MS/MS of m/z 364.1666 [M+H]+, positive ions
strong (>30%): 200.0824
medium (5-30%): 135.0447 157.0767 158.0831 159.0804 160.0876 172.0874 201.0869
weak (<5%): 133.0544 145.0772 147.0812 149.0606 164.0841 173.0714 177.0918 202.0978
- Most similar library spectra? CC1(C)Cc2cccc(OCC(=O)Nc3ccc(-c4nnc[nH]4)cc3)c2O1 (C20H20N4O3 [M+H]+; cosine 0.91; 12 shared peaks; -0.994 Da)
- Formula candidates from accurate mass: C19H26NO4P (-1.7 ppm), C21H21N3O3 (+2.8 ppm), C11H27FN3O7P (+6.2 ppm); 68 CHNOPSFCl formulas within 10 ppm
- Which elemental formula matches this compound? C21H21N3O3
- Resolved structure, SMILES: c1ccc(OCC(=O)Nc2ccc(-n3cccn3)cc2)c2c1CC(C)(C)O2
- Structure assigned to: 2-[(2,2-dimethyl-2,3-dihydro-1-benzofuran-7-yl)oxy]-N-[4-(1H-pyrazol-1-yl)phenyl]acetamide
- Instrument: Bruker timsTOF Pro 2
- Which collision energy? 40 eV
- Collision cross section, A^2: 199.3
